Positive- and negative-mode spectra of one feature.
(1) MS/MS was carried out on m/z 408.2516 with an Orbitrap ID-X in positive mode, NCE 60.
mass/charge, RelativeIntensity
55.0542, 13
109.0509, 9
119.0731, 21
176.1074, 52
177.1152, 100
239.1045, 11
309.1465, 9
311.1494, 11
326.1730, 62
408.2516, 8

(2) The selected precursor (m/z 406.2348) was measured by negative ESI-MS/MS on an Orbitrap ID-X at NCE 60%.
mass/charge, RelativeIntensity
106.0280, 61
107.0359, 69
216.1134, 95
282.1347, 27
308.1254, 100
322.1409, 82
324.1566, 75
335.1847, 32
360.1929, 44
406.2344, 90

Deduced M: 407.2443 from 408.2516 as [M+H]+, 407.2421 from 406.2348 as [M-H]-.
- what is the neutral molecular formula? C22H29N7O
- Annotate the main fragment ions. from the [M+H]+ precursor, 326.1730 C16H20N7O+; 177.1152 C11H15NO+; 176.1074 C11H14NO+; 119.0731 C8H9N+; 55.0542 C4H7+
- Class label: Oxazinanes / Morpholines
- Candidate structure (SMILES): Cc1cc(N2CCOCC2)ccc1Nc1nc(NC2CCCCC2)c2[nH]cnc2n1
